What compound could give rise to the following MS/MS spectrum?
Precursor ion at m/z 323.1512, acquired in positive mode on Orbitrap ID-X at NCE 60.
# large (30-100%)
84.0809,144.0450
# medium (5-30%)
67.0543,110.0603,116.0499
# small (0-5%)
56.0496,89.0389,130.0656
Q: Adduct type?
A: [M+H]+
Q: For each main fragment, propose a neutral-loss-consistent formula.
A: 144.0450 C9H6NO+; 116.0499 C8H6N+; 110.0603 C6H8NO+; 84.0809 C5H10N+; 67.0543 C5H7+; 56.0496 C3H6N+
Q: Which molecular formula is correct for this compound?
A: C18H18N4O2
Q: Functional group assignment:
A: amide; benzene ring; indole; piperidine
Q: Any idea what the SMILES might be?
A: O=C(c1cc2ccccc2[nH]1)N1CCCC(Oc2cnccn2)C1
